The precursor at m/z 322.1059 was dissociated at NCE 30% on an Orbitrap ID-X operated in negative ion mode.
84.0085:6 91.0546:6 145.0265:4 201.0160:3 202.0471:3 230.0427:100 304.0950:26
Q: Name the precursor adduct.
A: [M-H]-
Q: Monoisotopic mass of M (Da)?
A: 323.1133
Q: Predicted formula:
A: C17H16F3NO2
Q: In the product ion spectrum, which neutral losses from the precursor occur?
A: H2O (water) to 304.0950
Q: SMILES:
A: O=C(NCC(O)Cc1ccccc1)c1cccc(C(F)(F)F)c1
